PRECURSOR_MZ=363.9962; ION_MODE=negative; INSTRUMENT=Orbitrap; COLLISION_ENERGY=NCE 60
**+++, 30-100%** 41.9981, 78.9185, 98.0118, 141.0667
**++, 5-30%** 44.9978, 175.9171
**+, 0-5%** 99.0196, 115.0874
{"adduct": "[M+HCOO]-", "formula": "C10H14BrN3O2S", "smiles": "CC(C)C(NC(=O)Nc1cscc1Br)C(N)=O"}
